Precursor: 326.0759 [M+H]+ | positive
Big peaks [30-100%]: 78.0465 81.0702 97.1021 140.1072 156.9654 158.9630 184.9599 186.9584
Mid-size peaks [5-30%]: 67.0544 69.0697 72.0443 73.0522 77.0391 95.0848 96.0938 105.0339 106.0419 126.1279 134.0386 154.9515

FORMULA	C15H20BrNO2
DIAGNOSTIC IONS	77.0391 = phenyl
GROUPS	amide; benzene ring; aryl bromide
SMILES	C1CCCC(CNC(=O)COc2ccccc2Br)C1
NAME	2-(2-bromophenoxy)-N-(cyclohexylmethyl)acetamide
INSTRUMENT	Bruker timsTOF Pro 2
COLLISION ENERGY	40 eV
CCS	171.1
